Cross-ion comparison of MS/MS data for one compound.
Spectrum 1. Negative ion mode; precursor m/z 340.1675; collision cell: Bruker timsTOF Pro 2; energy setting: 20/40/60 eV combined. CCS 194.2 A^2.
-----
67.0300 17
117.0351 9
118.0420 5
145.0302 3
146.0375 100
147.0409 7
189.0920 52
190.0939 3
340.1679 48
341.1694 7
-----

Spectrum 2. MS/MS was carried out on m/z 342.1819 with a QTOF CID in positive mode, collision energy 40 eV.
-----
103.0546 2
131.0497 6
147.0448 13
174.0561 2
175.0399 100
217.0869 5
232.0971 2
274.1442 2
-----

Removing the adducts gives 341.1748 from 340.1675 as [M-H]-, 341.1746 from 342.1819 as [M+H]+.
Formula: C19H23N3O3
Fragments: from the [M-H]- precursor, 189.0920 C12H13O2-, 145.0302 C9H5O2-, 117.0351 C8H5O-, 67.0300 C3H3N2-
Name: 7-propoxy-N-[1-(1H-pyrazol-1-yl)propan-2-yl]-2H-chromene-3-carboxamide
Smiles: CCCOc1ccc2c(c1)OCC(C(=O)NC(C)Cn1cccn1)=C2
